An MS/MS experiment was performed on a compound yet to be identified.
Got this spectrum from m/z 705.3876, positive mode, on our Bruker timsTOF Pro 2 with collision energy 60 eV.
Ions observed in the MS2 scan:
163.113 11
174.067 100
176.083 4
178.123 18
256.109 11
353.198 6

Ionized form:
[2M+H]+
What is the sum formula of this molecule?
C20H24N4O2
Structure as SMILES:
Cc1ccc(C2CC(C)CCN2C(=O)c2cnc3c(c2)c(C)nn3C)o1
